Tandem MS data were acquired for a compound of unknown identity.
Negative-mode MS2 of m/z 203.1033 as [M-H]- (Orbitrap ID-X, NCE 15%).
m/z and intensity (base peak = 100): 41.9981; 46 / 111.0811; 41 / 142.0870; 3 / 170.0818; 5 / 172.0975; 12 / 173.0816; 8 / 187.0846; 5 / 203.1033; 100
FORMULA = C8H16N2O4
SMILES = O=C(CCCCCCC(=O)NO)NO
NAME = Suberohydroxamic acid
